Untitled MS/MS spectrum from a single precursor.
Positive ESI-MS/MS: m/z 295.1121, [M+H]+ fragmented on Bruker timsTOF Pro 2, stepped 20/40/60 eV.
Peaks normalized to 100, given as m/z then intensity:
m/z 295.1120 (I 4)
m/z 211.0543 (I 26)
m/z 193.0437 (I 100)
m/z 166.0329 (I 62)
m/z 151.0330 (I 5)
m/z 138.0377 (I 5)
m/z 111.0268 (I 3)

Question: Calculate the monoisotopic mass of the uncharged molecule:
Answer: 294.1038
Question: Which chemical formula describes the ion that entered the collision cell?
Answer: C14H19N2O3S+
Question: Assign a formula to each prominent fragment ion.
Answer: 211.0543 C9H11N2O2S+, 193.0437 C9H9N2OS+, 151.0330 C7H7N2S+
Question: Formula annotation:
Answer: C14H18N2O3S
Question: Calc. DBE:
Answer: 7
Question: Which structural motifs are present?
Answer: ester; thiophene; pyrimidine
Question: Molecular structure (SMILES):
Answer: CCCCC(=O)OCc1nc2sc(C)c(C)c2c(=O)[nH]1
